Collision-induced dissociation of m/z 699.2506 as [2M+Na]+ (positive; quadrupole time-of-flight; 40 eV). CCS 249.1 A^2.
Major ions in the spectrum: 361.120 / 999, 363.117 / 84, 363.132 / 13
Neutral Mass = 338.1300
Formula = C16H22N2O4S
